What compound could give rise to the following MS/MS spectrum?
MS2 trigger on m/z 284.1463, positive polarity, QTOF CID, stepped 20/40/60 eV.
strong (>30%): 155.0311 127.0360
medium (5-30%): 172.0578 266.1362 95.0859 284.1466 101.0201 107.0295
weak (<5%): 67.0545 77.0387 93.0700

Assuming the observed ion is [M+H]+, M is 284.1463 - 1.0073 = 283.1390 Da.
Within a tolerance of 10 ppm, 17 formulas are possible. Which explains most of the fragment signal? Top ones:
C10H25N3O2S2 +0.7 ppm, 84%
C15H19F2NO2 +2.3 ppm, 100%
C10H20ClF2N5 +5.3 ppm, 68%
Result: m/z 107.0295 explained (C7H4F+, C15H19F2NO2); not explained (C10H25N3O2S2).
The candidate C15H19F2NO2 wins on explained fragment intensity; error +2.3 ppm, RDBE 6.
Major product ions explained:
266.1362 C15H18F2NO+, loss of water (H2O)
172.0578 C8H8F2NO+, loss of C7H12O
155.0311 C8H5F2O+, loss of C7H15NO
127.0360 C7H5F2+, loss of C8H15NO2
95.0859 C7H11+, loss of C8H9F2NO2
Candidate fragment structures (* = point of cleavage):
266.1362 *CC1(C)CCCC1NC(=O)c1cc(C)c(F)cc1F
172.0578 *NC(=O)c1cc(C)c(F)cc1F
155.0311 *C(=O)c1cc(C)c(F)cc1F
127.0360 *c1cc(C)c(F)cc1F
Structure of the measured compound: 2,4-difluoro-N-[2-(hydroxymethyl)-2-methylcyclopentyl]-5-methylbenzamide, C15H19F2NO2, Cc1cc(C(=O)NC2CCCC2(C)CO)c(F)cc1F.
